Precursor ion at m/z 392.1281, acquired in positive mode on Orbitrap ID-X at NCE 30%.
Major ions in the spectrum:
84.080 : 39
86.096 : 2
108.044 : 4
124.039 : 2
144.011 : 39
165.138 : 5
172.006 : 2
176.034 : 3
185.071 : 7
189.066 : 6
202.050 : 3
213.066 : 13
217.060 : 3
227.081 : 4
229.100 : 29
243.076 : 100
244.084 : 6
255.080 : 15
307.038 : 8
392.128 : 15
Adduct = [M+H]+
Fragments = 307.038 C13H11N2O5S+, 255.080 C11H15N2O3S+, 243.076 C13H11N2O3+, 229.100 C10H17N2O2S+, 213.066 C12H9N2O2+, 185.071 C11H9N2O+, 144.011 C5H6NO2S+, 84.080 C5H10N+
Neutral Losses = C5H11N (piperidine) to 307.038
Formula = C18H21N3O5S
Smiles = Cn1cc(S(=O)(=O)N2CCCCC2)cc1C(=O)Nc1ccc2c(c1)OCO2
